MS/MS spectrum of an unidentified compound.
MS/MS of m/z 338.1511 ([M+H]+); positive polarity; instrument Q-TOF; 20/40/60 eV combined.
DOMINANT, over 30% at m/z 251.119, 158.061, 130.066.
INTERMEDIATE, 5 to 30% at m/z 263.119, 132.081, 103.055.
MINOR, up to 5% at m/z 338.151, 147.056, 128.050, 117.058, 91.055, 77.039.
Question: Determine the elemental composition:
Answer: C19H19N3O3
Question: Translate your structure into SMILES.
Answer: COC(=O)NCc1ccc(NC(=O)c2cccc3c2ccn3C)cc1
